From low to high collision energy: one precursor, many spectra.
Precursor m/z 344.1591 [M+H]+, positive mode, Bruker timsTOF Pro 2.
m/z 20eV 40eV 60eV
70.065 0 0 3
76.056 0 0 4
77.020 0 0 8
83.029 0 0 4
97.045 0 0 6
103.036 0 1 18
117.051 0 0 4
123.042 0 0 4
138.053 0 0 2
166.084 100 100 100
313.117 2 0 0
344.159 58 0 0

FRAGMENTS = 166.084 C7H11F3N+, 103.036 C5H5F2+
FORMULA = C16H20F3N3O2
SMILES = CNC(=O)c1cccc(NC(=O)CN2CCCC(C(F)(F)F)C2)c1
